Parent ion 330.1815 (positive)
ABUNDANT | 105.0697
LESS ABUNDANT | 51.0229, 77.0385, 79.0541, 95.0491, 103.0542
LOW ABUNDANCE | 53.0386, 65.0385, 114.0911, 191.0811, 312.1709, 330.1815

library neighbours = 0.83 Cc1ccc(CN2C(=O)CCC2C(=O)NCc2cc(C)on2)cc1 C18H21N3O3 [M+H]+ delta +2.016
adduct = [M+H]+
neutral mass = 329.1739
formula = C18H23N3O3
fragments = 105.0697 C8H9+, 79.0541 C6H7+, 77.0385 C6H5+
smiles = Cc1ccccc1CNC1CC(Cn2cc(C(=O)O)cn2)CC1O
instrument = Orbitrap ID-X, MSn scans merged into one pseudo-MS2
collision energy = NCE 20/30/40/60 merged
